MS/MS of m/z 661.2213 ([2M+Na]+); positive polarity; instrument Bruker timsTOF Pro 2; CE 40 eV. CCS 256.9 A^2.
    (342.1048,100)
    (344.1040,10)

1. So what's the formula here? C16H18FN3OS
